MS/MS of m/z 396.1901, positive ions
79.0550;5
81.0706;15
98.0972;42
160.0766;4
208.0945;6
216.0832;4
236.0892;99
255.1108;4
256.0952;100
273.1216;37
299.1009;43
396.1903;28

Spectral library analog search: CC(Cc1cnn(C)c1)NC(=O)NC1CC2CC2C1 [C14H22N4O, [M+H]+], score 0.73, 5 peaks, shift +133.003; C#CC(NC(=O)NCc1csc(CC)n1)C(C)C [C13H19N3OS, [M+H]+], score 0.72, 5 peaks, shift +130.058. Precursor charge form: [M+H]+. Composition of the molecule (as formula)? C20H24F3N3O2. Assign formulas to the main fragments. 299.1009 C14H14F3N2O2+; 273.1216 C13H16F3N2O+; 256.0952 C13H13F3NO+; 98.0972 C6H12N+; 81.0706 C6H9+. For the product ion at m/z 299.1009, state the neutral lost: C6H11N. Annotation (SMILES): CC12CC(CN1C(=O)NC(CN1CCCC1=O)c1cccc(C(F)(F)F)c1)C2. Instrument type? Bruker timsTOF Pro 2. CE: stepped 20/40/60 eV. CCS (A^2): 192.5.
